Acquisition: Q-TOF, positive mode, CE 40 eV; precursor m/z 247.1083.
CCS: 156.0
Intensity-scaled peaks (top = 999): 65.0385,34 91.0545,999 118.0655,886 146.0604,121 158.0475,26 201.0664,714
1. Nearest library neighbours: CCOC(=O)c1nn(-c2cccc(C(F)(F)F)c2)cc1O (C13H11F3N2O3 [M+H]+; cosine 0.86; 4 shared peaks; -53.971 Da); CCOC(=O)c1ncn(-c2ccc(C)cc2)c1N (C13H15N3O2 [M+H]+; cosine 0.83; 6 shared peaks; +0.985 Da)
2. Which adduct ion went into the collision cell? [M+H]+
3. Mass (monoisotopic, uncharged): 246.1004
4. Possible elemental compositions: C5H16ClFN6O2 (+1.2 ppm), C13H14N2O3 (+2.4 ppm), C11H16F2N2S (+3.2 ppm), C8H15ClN6O (+5.8 ppm), C7H16F2N2O5 (-6.9 ppm); 16 CHNOPSFCl formulas within 10 ppm
5. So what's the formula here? C13H14N2O3
6. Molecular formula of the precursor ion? C13H15N2O3+
7. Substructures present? ester; benzene ring; pyrazole
8. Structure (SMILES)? Oc1cn(-c2ccc(C)cc2)nc1C(=O)OCC
